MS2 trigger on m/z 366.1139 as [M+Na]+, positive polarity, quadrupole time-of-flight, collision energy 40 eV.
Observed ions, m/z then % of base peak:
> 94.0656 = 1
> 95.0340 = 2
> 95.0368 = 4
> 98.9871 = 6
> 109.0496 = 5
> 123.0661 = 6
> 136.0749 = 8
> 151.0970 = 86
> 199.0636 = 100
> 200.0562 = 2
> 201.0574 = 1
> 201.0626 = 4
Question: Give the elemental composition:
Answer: C16H22FNO4S
Question: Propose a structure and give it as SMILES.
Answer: CC(C(=O)NC(C)(C)C)S(=O)Cc1cc(F)cc2c1OCOC2
